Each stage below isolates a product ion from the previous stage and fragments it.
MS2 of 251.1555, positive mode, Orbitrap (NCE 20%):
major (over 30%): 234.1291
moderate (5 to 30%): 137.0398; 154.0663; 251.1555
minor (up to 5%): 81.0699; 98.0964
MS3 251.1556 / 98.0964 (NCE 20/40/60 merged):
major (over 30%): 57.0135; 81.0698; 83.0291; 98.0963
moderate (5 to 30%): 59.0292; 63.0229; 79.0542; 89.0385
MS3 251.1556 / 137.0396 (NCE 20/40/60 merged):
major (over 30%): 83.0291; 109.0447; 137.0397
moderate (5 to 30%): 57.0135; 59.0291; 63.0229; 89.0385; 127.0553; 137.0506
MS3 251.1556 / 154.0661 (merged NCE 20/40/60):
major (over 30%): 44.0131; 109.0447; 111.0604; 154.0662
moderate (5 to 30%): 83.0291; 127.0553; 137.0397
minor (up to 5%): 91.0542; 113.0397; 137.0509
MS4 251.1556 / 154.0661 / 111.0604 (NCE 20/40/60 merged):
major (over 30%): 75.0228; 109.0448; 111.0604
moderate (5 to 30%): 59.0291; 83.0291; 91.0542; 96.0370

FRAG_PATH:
C14H20FN2O+, minus C8H8FNO gives C6H12N+
C14H20FN2O+, minus C6H14N2 gives C8H6FO+
C14H20FN2O+, minus C6H11N gives C8H9FNO+, minus CHNO gives C7H8F+
Adduct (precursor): [M+H]+. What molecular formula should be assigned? C14H19FN2O. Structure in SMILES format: Cc1cc(F)cc(C(=O)NC2CCCC2CN)c1.
